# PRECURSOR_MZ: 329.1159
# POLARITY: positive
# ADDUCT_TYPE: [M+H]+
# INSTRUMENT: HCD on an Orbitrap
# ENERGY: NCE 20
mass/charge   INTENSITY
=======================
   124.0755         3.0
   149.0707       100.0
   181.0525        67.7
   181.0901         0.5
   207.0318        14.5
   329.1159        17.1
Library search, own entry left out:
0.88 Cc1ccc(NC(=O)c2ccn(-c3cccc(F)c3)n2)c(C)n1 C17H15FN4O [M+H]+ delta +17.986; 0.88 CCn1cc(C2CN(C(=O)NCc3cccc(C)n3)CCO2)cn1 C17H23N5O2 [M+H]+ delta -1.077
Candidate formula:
C17H17ClN4O
MS2 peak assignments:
207.0318 C10H8ClN2O+; 181.0525 C9H10ClN2+; 149.0707 C8H9N2O+
Structure, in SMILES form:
CCc1nc2ccc(Cl)cn2c1C(=O)NCc1cc(C)ccn1
